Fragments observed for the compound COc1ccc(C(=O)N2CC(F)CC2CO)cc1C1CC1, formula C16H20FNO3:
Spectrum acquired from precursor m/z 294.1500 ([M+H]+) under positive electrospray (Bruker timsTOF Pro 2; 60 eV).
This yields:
M/Z RelativeIntensity
65.0386 40
77.0383 222
78.0461 292
89.0383 64
91.0541 911
103.0544 412
104.0622 590
107.0493 52
115.0544 999
117.0337 63
117.0701 149
128.0627 47
131.0496 452
132.0571 435
147.0805 44
175.0759 215
